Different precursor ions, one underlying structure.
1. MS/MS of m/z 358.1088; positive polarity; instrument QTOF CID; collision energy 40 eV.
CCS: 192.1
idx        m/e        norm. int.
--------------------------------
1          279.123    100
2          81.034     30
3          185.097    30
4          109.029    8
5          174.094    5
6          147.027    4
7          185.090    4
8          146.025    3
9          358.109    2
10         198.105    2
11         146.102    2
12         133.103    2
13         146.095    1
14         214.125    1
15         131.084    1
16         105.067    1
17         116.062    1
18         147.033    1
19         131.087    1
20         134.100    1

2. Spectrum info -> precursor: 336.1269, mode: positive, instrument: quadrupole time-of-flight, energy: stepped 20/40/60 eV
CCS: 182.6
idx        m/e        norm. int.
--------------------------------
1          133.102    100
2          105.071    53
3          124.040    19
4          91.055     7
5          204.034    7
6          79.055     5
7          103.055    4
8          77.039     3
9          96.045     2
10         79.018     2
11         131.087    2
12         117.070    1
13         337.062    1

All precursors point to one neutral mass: 335.1196 from 358.1088 as [M+Na]+; 335.1196 from 336.1269 as [M+H]+.
Formula: C17H21NO4S
Fragments: from the [M+H]+ precursor, 204.034 C7H10NO4S+; 133.102 C10H13+; 124.040 C6H6NO2+; 105.071 C8H9+; 91.055 C7H7+
Name: N-[1-(4-ethylphenyl)ethyl]-5-(methanesulfonylmethyl)furan-2-carboxamide
Smiles: CCc1ccc(C(C)NC(=O)c2ccc(CS(C)(=O)=O)o2)cc1
